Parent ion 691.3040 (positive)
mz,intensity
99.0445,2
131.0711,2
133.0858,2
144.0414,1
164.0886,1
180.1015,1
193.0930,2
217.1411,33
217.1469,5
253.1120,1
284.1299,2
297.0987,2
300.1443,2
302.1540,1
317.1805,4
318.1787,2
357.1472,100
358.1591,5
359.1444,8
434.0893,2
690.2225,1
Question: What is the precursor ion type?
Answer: [2M+Na]+
Question: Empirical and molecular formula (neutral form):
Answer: C15H22N6OS
Question: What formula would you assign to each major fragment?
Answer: 357.1472 C15H22N6NaOS+
Question: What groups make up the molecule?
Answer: tertiary amine; urea; piperazine; imidazole; thiazole
Question: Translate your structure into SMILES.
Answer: CCN1CCN(C(=O)NCc2cscn2)CC1c1nccn1C
Question: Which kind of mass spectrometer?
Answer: Bruker timsTOF Pro 2
Question: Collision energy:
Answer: stepped 20/40/60 eV
